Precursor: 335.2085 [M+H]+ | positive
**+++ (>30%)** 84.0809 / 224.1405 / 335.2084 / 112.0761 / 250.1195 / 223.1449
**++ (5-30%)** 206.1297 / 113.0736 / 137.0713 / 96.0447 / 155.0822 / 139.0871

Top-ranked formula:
C17H26N4O3
Any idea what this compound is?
N1-cyclopentyl-N3-[(5-methyl-1,2-oxazol-3-yl)methyl]piperidine-1,3-dicarboxamide
Give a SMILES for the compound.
Cc1cc(CNC(=O)C2CCCN(C(=O)NC3CCCC3)C2)no1
Which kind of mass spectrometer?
Bruker timsTOF Pro 2
Collision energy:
stepped 20/40/60 eV
Collision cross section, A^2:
182.8
